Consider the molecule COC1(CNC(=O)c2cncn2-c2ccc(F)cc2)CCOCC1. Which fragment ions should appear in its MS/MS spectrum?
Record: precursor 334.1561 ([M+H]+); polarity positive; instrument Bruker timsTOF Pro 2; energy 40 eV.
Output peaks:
**Intense (>30%)** 163.0676 189.0467 272.1204
**Moderate (5-30%)** 134.0409 206.0735 218.0737 274.0995 302.1307
**Faint (<5%)** 109.0458 136.0569 161.0521 162.0600
Ion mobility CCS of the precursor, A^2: 180.6
